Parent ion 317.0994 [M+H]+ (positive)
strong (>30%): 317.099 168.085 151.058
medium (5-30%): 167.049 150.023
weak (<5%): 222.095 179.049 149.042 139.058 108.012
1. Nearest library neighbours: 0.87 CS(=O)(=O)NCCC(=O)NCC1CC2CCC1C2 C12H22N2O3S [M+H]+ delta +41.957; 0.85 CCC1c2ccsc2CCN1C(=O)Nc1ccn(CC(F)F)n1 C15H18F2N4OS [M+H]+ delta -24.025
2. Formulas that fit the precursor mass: C13H20N2O3S2 (+1.9 ppm), C8H12F4N6O3 (+4.5 ppm), C14H21O4PS (+7.3 ppm), C8H18F2N6OS2 (-9.6 ppm); 62 CHNOPSFCl formulas within 10 ppm
3. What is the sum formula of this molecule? C13H20N2O3S2
4. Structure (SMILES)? CCC1c2ccsc2CCN1C(=O)CCNS(C)(=O)=O
5. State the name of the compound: N-(3-{4-ethyl-4H,5H,6H,7H-thieno[3,2-c]pyridin-5-yl}-3-oxopropyl)methanesulfonamide
6. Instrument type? Bruker timsTOF Pro 2
7. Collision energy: 20 eV
8. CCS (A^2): 170.4
